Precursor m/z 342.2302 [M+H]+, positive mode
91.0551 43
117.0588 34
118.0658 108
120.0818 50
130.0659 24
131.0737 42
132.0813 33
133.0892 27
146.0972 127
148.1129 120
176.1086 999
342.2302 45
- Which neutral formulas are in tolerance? C19H27N5O (+4.0 ppm), C15H33ClFN3O2 (-4.7 ppm), C13H32FN5O2S (-9.2 ppm), C11H26F3N9 (-10.0 ppm); 17 CHNOPSFCl formulas within 10 ppm
- Predicted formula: C19H27N5O
- Report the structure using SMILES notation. CCc1nc2n(n1)CC(NCc1ccccc1N1CCOCC1)CC2
- Which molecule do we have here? 2-ethyl-N-{[2-(morpholin-4-yl)phenyl]methyl}-5H,6H,7H,8H-[1,2,4]triazolo[1,5-a]pyridin-6-amine
- Instrument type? Bruker timsTOF Pro 2
- Energy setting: stepped 20/40/60 eV
- Collision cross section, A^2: 177.8
